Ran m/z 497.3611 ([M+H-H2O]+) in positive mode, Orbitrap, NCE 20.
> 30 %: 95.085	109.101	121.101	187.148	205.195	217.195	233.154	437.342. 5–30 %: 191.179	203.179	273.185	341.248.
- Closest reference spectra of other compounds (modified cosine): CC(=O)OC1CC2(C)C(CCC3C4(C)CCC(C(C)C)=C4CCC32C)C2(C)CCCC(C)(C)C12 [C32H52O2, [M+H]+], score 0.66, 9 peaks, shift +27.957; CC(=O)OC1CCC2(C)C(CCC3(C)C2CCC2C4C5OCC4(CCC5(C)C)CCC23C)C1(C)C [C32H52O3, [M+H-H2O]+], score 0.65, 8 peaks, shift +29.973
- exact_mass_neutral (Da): 514.3658
- Give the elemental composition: C32H50O5
- double_bond_equivalents: 8
- Molecular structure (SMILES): CC(=O)OC1CCC2(C)C(CCC3(C)C2C(O)C=C2C4C(C)C(C)CCC4(C)CCC23C)C1(C)C(=O)O
- So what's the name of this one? 3-O-acetyl-11-hydroxy-beta-boswellic acid
- Taxonomic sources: Boswellia sacra
